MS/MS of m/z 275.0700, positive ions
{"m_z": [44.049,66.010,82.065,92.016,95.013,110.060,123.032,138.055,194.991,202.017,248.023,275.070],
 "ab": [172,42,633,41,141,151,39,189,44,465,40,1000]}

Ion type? [M+H]+
What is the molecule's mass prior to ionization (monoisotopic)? 274.0623
Candidate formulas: C8H8F2N6O3 (+0.5 ppm), C10H14N2O5S (+1.4 ppm), C12H11N4O2P (+2.8 ppm), C11H16ClN2O2P (-3.9 ppm), C12H16Cl2N2O (-4.5 ppm); 25 CHNOPSFCl formulas within 5 ppm
Based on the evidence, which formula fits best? C10H14N2O5S
Assign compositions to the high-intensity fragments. 202.017 C7H8NO4S+, 138.055 C7H8NO2+, 44.049 C2H6N+
What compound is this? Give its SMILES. CN(C)S(=O)(=O)c1ccc(C(=O)N2CC(O)C2)o1
Instrument: Orbitrap ID-X
Which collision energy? stepped or merged NCE 20/30/60
